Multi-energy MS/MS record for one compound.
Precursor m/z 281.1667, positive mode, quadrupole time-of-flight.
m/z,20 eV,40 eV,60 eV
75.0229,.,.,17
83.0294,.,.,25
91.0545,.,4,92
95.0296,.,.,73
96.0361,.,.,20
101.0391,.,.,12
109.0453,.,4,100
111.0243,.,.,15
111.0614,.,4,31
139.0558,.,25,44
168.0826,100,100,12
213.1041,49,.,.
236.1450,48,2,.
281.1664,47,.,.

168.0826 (C9H11FNO+) dominates at low energy and 109.0453 (C7H6F+) at high energy.
1. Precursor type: [M+H]+
2. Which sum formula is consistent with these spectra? C15H21FN2O2
3. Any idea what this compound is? 2-{cyclopentyl[2-(2-fluorophenoxy)ethyl]amino}acetamide
4. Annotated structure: NC(=O)CN(CCOc1ccccc1F)C1CCCC1
